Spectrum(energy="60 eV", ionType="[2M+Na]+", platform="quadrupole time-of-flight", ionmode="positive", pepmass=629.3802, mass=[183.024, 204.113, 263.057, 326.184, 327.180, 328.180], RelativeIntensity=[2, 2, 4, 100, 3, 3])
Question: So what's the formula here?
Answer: C17H25N3O2
Question: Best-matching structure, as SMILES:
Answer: CC(C(=O)NCC1CCOC1c1nccn1C)=C1CCCC1
